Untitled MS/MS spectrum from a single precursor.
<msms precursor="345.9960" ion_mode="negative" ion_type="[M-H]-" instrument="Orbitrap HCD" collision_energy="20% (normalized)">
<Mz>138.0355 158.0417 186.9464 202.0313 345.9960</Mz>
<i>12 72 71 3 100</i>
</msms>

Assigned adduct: [M-H]-. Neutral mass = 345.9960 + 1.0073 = 347.0033 Da.
Of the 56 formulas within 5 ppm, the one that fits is C13H9Cl2F2N3O2 (-2.1 ppm, RDBE 9).
Assign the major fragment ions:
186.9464 C6HCl2N2O-, loss of C7H7F2NO
138.0355 C7H5FNO-, loss of C6H3Cl2FN2O
Proposed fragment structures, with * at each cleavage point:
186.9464 *C(=O)Nc1ncc(Cl)cc1Cl
So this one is 2-cyclopropyl-N-(3,5-dichloropyridin-2-yl)-4-(difluoromethyl)-1,3-oxazole-5-carboxamide, C13H9Cl2F2N3O2, with SMILES C(=O)(Nc1ncc(Cl)cc1Cl)c1oc(C2CC2)nc1C(F)F.
